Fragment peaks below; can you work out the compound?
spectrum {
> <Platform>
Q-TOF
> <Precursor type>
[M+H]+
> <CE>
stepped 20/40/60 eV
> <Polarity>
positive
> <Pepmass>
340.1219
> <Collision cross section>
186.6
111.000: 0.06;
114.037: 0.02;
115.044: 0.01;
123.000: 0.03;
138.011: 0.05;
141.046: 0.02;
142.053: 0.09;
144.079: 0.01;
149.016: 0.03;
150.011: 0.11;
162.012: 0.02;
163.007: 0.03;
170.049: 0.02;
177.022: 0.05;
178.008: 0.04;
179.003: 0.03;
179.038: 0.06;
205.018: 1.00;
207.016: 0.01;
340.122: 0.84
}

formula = C19H18ClN3O
smiles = CCc1cccc(C)c1NC(=O)c1cnn(-c2ccc(Cl)cc2)c1
